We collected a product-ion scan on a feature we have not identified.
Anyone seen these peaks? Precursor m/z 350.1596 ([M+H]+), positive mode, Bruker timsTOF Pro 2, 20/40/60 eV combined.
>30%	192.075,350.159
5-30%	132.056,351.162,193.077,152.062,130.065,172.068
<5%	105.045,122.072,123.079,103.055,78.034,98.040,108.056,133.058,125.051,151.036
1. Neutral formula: C17H18F3N5
2. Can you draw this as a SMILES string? CC(NCc1nnc2n1CCCC2C(F)(F)F)c1ccc(C#N)cc1
